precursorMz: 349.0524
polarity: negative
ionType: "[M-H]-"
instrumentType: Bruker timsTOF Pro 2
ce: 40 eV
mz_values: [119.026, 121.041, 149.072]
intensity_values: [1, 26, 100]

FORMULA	C17H16Cl2N2O2
FRAGMENTS	149.072 C8H9N2O-; 121.041 C6H5N2O-
GROUPS	amide; benzene ring; pyridine; aryl chloride
SMILES	O=C(CCc1ccc(Cl)cc1Cl)N1CCCc2cc[nH]c(=O)c21
